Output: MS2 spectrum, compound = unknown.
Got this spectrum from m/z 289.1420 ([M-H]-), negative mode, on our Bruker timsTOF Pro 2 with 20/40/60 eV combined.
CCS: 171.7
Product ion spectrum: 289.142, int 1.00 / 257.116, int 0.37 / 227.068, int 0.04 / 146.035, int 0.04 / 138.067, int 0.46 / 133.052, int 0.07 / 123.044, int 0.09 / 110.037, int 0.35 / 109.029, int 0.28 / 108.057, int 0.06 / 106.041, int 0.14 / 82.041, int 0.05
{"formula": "C13H18N6O2", "smiles": "CCOc1cncc(N2CC(OC)CC2c2ncn[nH]2)n1", "name": "2-ethoxy-6-[(2S,4R)-4-methoxy-2-(1H-1,2,4-triazol-5-yl)pyrrolidin-1-yl]pyrazine"}
